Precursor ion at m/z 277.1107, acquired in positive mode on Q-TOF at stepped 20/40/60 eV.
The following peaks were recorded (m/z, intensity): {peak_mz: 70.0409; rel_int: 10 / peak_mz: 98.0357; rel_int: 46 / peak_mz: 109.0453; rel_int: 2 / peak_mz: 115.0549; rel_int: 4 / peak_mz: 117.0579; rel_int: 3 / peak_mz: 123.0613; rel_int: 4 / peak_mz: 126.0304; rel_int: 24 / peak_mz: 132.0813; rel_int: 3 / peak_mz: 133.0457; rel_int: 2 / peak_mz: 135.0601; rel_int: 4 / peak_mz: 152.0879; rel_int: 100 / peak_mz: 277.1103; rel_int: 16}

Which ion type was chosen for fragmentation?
[M+H]+
Proposed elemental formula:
C13H13FN4O2
Connectivity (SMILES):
O=C(Cn1cn[nH]c1=O)N1CCc2cccc(F)c2C1
